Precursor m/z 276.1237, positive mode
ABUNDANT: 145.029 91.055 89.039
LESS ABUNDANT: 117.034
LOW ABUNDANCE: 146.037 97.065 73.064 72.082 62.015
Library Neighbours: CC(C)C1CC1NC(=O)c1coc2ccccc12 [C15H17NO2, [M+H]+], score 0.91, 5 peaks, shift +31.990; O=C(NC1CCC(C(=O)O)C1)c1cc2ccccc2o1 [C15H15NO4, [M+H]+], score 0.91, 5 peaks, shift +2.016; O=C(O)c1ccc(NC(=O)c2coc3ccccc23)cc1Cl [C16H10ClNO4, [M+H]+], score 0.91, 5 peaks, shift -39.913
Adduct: [M+H]+
Neutral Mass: 275.1158
Candidate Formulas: C10H20F3NO2S (-0.9 ppm), C7H19ClFN5O3 (+1.4 ppm), C15H17NO4 (+2.4 ppm), C12H21NO4S (-9.8 ppm); 19 CHNOPSFCl formulas within 10 ppm
Formula: C15H17NO4
Smiles: c12ccccc1occ2C(=O)NC(C)(CC)CC(=O)O
Instrument: Bruker timsTOF Pro 2
Collision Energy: 60 eV
Ccs: 160.4
